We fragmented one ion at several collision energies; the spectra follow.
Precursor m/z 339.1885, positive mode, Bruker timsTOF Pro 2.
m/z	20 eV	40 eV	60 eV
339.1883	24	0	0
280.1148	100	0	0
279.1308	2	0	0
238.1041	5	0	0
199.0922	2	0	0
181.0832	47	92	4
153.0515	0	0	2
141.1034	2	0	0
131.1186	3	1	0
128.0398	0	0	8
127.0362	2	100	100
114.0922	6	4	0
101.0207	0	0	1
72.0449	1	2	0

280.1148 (C15H16F2NO2+) rules the low-energy spectrum, and 127.0362 (C7H5F2+) rules the high-energy one.
1. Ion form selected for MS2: [M+H]+
2. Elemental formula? C18H24F2N2O2
3. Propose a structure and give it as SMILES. C1CCCC1(C(=O)NCCC(=O)NC(C)C)c1ccc(F)cc1F
